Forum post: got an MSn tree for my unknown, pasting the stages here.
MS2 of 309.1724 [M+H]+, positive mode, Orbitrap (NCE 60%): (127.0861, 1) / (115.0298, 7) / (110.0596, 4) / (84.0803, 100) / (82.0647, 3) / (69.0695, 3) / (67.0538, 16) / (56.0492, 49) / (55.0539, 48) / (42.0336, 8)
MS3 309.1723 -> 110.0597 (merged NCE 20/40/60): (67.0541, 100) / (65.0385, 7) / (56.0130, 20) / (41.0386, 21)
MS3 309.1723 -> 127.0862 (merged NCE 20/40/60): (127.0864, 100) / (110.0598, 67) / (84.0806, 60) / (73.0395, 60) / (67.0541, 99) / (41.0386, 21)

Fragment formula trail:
C15H22FN4O2+ -(C9H14FN3O)-> C6H8NO+
C15H22FN4O2+ -(C9H11FN2O)-> C6H11N2O+
So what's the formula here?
C15H21FN4O2
Compound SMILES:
O=C(NC1CCCC1)N1CCC(Oc2ncc(F)cn2)CC1
